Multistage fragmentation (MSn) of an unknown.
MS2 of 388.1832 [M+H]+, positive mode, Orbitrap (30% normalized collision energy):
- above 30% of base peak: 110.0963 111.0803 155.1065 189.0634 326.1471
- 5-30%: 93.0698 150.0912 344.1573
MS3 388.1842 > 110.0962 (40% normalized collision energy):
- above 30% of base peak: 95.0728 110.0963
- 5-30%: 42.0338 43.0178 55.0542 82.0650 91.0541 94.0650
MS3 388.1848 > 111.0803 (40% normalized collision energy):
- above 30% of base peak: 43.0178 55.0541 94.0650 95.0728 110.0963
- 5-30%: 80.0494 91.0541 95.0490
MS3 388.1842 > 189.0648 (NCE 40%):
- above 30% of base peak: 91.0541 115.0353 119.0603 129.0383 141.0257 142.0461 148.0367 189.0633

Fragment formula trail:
C18H25F3N3O3+ -(C11H13F3N2O3)-> C7H12N+
C18H25F3N3O3+ -(C11H14F3N3O2)-> C7H11O+
What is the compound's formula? C18H24F3N3O3. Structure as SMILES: CC1(C2CCCN(C(=O)Cn3nc(C(F)(F)F)c4c3CCC4)C2)OCCO1.
